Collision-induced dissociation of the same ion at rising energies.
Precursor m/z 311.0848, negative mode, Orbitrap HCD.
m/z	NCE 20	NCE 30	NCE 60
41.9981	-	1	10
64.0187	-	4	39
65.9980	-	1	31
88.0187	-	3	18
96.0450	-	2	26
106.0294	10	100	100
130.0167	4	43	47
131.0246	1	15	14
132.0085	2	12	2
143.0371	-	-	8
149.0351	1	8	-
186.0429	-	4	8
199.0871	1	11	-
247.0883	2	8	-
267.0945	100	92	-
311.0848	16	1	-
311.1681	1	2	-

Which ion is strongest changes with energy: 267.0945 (C13H13F2N2O2-) at the low end, 106.0294 (C6H4NO-) at the high end.
Adduct: [M-H]-
Formula: C14H14F2N2O4
Name: 5-[(1,1-difluoro-2-methylpent-4-en-2-yl)carbamoyl]-4H-furo[3,2-b]pyrrole-3-carboxylic acid
Smiles: C=CCC(C)(NC(=O)c1cc2occ(C(=O)O)c2[nH]1)C(F)F
